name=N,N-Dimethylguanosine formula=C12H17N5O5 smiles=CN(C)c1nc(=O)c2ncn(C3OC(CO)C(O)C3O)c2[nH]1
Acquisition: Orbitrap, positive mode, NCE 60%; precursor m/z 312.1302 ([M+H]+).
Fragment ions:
180.0882=100,110.0349=28,46.0652=15,153.0408=14,137.0823=10,128.0455=5,162.0776=4,135.0303=3,71.0604=3,165.0648=3
